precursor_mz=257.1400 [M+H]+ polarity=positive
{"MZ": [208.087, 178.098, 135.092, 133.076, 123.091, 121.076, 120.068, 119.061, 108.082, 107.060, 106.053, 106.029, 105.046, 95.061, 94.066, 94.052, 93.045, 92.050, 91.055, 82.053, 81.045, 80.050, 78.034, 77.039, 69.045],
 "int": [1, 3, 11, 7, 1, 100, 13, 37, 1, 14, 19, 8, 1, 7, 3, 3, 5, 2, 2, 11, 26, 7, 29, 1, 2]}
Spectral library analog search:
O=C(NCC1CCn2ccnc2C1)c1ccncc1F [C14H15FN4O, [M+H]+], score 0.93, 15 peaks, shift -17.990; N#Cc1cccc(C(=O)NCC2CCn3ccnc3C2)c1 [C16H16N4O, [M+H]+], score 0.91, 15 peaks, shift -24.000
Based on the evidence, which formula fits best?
C14H16N4O
Top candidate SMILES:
O=C(NCC1CCn2ccnc2C1)c1ccncc1
Instrument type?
Bruker timsTOF Pro 2
CE:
60 eV
CCS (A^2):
161.6
